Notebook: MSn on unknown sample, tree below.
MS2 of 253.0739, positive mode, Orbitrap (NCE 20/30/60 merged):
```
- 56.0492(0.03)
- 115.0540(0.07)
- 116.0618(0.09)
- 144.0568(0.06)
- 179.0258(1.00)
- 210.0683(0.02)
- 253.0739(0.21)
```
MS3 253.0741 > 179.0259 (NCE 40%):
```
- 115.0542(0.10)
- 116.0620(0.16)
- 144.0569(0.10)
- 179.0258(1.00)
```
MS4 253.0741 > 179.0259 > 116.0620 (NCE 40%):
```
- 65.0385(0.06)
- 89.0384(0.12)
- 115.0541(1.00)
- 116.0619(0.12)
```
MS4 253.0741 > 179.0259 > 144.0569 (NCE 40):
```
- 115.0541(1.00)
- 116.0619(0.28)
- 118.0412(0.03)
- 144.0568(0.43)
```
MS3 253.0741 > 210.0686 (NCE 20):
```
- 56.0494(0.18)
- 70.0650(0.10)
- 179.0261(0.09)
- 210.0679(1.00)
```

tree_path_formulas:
C12H14ClN2O2+ -(C2H6N2O)-> C10H8ClO+ -(CClO)-> C9H8+
C12H14ClN2O2+ -(C2H6N2O)-> C10H8ClO+ -(Cl)-> C10H8O+
C12H14ClN2O2+ -(CHNO)-> C11H13ClNO+
Precursor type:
[M+H]+
What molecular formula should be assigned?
C12H13ClN2O2
Name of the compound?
4-chloro-9,10-dimethyl-8-oxa-10,12-diazatricyclo[7.3.1.0,2,7]trideca-2,4,6-trien-11-one
SMILES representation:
CN1C(=O)NC2CC1(C)Oc1ccc(Cl)cc12
